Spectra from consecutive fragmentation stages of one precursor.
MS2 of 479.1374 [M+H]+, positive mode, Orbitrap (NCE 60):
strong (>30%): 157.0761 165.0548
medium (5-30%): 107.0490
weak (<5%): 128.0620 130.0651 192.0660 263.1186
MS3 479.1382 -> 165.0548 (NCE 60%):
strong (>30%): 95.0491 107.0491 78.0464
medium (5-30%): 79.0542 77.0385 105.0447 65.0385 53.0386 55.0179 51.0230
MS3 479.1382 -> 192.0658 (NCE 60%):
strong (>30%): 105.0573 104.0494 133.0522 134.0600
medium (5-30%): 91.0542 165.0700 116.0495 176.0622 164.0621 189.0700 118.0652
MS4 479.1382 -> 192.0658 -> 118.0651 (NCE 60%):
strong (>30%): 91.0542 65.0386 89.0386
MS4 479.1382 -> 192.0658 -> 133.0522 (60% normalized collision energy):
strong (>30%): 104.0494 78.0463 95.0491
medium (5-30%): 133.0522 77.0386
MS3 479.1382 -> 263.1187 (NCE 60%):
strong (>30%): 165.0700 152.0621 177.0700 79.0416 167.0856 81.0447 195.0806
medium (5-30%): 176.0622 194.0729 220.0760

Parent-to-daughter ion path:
C24H23N4O5S+ -(C15H14N4O2S)-> C9H9O3+
C24H23N4O5S+ -(C14H13N3O2S)-> C10H10NO3+ -(C2H3O2)-> C8H7NO+
C24H23N4O5S+ -(C7H8N2O4S)-> C17H15N2O+
Question: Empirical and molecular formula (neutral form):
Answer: C24H22N4O5S
Question: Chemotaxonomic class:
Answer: Pyrazoles
Question: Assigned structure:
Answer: O=C(O)COc1cccc(CN(Cc2ccc(-n3cccn3)cc2)S(=O)(=O)c2cccnc2)c1
Question: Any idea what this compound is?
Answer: Taprenepag
